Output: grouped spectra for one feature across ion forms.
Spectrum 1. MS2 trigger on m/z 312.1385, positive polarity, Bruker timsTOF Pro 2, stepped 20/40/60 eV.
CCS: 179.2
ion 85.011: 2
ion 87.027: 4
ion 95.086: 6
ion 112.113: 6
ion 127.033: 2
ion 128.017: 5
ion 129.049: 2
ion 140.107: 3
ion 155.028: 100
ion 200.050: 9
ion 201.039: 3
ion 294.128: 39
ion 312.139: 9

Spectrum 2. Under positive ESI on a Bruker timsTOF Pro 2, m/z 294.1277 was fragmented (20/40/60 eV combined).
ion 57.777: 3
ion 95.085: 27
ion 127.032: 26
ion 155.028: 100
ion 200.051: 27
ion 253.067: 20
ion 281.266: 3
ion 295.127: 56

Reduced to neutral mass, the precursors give 311.1312 from 312.1385 as [M+H]+, 311.1310 from 294.1277 as [M+H-H2O]+.
Write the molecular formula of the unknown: C14H21N3O3S. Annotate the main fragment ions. from the [M+H-H2O]+ precursor, 155.028 C6H7N2OS+, 127.032 C5H7N2S+, 95.085 C7H11+. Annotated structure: C1CCCCC1(O)CNC(=O)C(=O)Nc1nc(C)c(C)s1.
